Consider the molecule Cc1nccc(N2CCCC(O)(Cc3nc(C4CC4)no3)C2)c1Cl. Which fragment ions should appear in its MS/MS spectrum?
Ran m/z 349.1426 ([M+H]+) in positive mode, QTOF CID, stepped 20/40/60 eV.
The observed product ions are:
Big peaks (30-100%): 225.0796, 349.1434 | Mid-size peaks (5-30%): 127.0188, 128.0267, 147.0923, 155.0377, 161.1080, 169.0535, 189.1027 | Small peaks (0-5%): 93.0574, 133.0766, 142.0354, 143.0372, 197.0473, 221.0841
Collision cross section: 180.4
